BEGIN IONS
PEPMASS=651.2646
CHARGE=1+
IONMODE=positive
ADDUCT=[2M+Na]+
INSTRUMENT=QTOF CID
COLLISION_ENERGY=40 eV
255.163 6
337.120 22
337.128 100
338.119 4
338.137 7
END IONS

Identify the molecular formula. C16H18N4O3. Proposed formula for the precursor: C32H36N8NaO6+.
